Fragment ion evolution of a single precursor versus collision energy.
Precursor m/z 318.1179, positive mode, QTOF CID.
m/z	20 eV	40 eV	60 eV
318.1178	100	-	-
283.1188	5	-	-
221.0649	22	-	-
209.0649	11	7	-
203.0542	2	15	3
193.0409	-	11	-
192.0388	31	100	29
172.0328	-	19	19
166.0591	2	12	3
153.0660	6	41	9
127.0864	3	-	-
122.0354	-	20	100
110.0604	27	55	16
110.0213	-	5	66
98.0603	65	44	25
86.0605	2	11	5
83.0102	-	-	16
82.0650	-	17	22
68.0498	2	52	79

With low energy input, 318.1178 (C12H15F3N5O2+) is the prominent product ion; with high energy input, 122.0354 (C5H4N3O+) is.
- Precursor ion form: [M+H]+
- Exercise: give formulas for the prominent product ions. 221.0649 C7H8F3N4O+, 209.0649 C6H8F3N4O+, 203.0542 C7H6F3N4+, 192.0388 C6H5F3N3O+, 166.0591 C5H7F3N3+, 153.0660 C7H9N2O2+, 122.0354 C5H4N3O+, 110.0604 C6H8NO+
- Deduce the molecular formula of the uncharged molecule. C12H14F3N5O2
- Identify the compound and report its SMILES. Cc1noc(C)c1CNC(=O)Nc1cnn(CC(F)(F)F)c1
